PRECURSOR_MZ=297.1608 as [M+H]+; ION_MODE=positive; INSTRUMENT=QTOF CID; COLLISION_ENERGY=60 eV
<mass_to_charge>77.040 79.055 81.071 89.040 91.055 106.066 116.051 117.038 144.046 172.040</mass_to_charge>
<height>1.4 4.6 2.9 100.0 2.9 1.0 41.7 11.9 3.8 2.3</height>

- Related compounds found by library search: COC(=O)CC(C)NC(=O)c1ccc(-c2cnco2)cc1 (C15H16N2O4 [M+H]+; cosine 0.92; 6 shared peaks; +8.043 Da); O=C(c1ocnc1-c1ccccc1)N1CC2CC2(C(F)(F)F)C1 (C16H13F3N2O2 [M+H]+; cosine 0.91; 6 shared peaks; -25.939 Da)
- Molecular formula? C18H20N2O2
- Annotate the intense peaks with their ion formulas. 144.046 C9H6NO+; 116.051 C8H6N+; 79.055 C6H7+
- Suggested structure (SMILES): O=C(c1ocnc1-c1ccccc1)N1CCCC2(CCC2)C1
